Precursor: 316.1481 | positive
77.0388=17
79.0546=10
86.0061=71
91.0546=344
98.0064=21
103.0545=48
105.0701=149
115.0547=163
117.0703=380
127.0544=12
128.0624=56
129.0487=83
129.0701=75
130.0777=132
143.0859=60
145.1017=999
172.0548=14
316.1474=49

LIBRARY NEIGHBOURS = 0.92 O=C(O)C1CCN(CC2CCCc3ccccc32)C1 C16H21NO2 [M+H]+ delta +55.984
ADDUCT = [M+H]+
NEUTRAL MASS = 315.1405
FORMULA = C17H21N3OS
DIAGNOSTIC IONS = 91.0546 = benzyl/tropylium
SMILES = CC1CC1C(NC(=O)N(C)Cc1nccs1)c1ccccc1
INSTRUMENT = Bruker timsTOF Pro 2
COLLISION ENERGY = 20/40/60 eV combined
CCS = 171.8
